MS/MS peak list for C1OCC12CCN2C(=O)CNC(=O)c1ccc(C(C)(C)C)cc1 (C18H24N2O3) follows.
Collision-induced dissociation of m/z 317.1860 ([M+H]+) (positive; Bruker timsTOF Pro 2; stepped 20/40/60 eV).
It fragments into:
161.0967 100 C11H13O+
218.1183 21 C13H16NO2+
100.0762 15 C5H10NO+
118.0781 13 C9H10+
146.0731 12 C10H10O+
317.1864 9 C18H25N2O3+
105.0703 9
91.0547 7
133.1015 5 C10H13+
117.0704 3 C9H9+
82.0652 3 C5H8N+
